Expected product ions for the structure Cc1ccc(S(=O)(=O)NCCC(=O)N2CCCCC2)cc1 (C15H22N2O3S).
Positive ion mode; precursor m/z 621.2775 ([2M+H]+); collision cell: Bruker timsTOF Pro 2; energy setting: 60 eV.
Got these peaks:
- 86.0968(1.00) = C5H12N+
- 91.0515(0.11)
- 91.0570(0.07)
- 110.0957(0.06)
- 112.0772(0.15) = C6H10NO+
- 139.0220(0.28) = C7H7OS+
- 140.1088(0.20) = C8H14NO+
- 141.1042(0.05) = C7H13N2O+
- 155.0155(0.32)
- 184.0441(0.27) = C8H10NO2S+
